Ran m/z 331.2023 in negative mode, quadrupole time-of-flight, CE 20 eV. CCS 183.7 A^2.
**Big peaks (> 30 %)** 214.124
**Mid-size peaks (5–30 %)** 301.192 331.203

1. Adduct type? [M-H]-
2. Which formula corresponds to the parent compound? C19H28N2O3
3. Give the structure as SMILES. O=C(CC1(N2CCOCC2)CCCC1)NC(CO)c1ccccc1
